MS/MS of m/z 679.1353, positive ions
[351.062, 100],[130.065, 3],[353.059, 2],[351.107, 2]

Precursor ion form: [2M+Na]+. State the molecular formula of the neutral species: C16H13ClN4O2. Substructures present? amide, phenol, benzene ring, aryl chloride. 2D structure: O=C(NCc1cn(-c2ccccc2)nn1)c1ccc(O)c(Cl)c1. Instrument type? Bruker timsTOF Pro 2. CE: 60 eV. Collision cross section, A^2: 253.4.
